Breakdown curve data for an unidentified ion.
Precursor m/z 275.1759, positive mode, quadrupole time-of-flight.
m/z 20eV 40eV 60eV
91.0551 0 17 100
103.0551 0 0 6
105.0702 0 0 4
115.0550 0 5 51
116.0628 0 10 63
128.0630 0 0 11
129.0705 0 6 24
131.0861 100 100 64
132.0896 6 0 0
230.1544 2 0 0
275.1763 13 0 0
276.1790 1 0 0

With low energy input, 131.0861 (C10H11+) is the prominent product ion; with high energy input, 91.0551 (C7H7+) is.
What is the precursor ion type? [M+H]+. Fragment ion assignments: 131.0861 C10H11+, 129.0705 C10H9+, 128.0630 C10H8+, 116.0628 C9H8+, 115.0550 C9H7+, 91.0551 C7H7+. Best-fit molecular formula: C16H22N2O2. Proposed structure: CC1OCCN(Cc2ccc3c(c2)CCC3)C1C(N)=O.
